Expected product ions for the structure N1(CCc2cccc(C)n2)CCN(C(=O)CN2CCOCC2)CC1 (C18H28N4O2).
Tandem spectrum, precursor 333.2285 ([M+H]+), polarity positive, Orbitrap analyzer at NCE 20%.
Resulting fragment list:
mass=333.2286, ab=100, assignment=C18H29N4O2+
mass=100.0756, ab=61, assignment=C5H10NO+
mass=226.1553, ab=49, assignment=C11H20N3O2+
mass=218.1655, ab=6, assignment=C13H20N3+
mass=98.0601, ab=4, assignment=C5H8NO+
mass=120.0808, ab=4, assignment=C8H10N+
mass=315.2184, ab=3, assignment=C18H27N4O+
mass=110.0713, ab=3, assignment=C5H8N3+
